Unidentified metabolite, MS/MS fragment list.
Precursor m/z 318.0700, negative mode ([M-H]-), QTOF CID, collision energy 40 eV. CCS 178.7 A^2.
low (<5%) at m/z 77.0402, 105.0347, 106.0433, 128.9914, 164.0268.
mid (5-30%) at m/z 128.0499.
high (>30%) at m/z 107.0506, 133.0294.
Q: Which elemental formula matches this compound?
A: C17H15ClFNO2
Q: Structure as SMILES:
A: O=C(Cc1ccccc1O)NC1CC1c1c(F)cccc1Cl
